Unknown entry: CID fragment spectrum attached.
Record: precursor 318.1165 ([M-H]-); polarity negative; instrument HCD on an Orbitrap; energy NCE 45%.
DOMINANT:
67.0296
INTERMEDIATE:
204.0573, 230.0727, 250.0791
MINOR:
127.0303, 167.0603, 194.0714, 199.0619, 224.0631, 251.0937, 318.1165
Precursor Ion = C15H14F2N5O-
Formula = C15H15F2N5O
Groups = amide, benzene ring, imidazole, pyrazole
Smiles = CN(CCn1cccn1)C(=O)c1cccc2[nH]c(C(F)F)nc12
